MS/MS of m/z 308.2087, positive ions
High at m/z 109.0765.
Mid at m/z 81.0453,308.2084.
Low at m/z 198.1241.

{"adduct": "[M+H]+", "formula": "C15H25N5O2", "smiles": "CCn1cc(CN2CCN(C(=O)N3CCOCC3)CC2)cn1", "name": "4-{4-[(1-ethyl-1H-pyrazol-4-yl)methyl]piperazine-1-carbonyl}morpholine", "instrument": "Bruker timsTOF Pro 2", "collision_energy": "20/40/60 eV combined", "ccs": "174.4"}
